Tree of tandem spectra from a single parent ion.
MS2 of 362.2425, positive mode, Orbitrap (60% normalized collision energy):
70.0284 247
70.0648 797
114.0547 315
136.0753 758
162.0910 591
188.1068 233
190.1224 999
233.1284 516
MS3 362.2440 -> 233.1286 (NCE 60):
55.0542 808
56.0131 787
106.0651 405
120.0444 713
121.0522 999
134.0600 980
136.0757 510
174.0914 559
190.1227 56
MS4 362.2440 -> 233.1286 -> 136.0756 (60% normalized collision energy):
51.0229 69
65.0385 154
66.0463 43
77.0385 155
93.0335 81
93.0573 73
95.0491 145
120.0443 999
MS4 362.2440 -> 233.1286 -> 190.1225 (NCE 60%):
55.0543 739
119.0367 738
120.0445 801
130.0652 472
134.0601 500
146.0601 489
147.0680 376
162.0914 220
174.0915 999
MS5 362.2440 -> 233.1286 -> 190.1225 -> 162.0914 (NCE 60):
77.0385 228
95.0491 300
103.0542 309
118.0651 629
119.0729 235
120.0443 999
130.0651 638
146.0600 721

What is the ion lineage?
C20H32N3O3+ -(C7H15NO)-> C13H17N2O2+ -(C5H7NO)-> C8H10NO+
C20H32N3O3+ -(C7H15NO)-> C13H17N2O2+ -(CHNO)-> C12H16NO+ -(C2H4)-> C10H12NO+
ADDUCT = [M+H]+
FORMULA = C20H31N3O3
SMILES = COc1ccccc1N1CCC(NC(=O)N2CCCC2CC(C)O)CC1
